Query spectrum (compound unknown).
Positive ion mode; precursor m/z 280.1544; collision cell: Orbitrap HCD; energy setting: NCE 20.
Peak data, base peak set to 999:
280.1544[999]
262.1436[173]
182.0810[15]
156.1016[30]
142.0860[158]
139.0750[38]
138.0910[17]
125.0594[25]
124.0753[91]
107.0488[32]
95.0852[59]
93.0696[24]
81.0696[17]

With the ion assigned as [M+H]+, the free molecule has mass 280.1544 - 1.0073 = 279.1471.
Of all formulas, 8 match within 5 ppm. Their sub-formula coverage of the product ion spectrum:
C15H21NO4 +0.2 ppm, 100%
C8H21N7O2S -2.2 ppm, 95%
C12H22FNO5 -3.9 ppm, 64%
C9H22N5O3P +3.9 ppm, 68%
Since C15H21NO4 explains more fragment intensity than any rival, it was chosen (+0.2 ppm, RDBE 6).
Diagnostic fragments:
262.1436 C15H20NO3+, loss of water (H2O)
142.0860 C7H12NO2+, loss of C8H10O2
139.0750 C8H11O2+, loss of C7H11NO2
124.0753 C7H10NO+, loss of C8H12O3
107.0488 C7H7O+, loss of C8H15NO3
95.0852 C7H11+, loss of C8H11NO4
Pretty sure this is O=C(NC1CC=CCC1C(=O)O)C1CCC2CC1CO2 - formula checks out as C15H21NO4.
Closely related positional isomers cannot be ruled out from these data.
